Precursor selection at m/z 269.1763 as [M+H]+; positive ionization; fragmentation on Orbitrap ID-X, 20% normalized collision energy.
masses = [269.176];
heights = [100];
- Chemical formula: C16H20N4
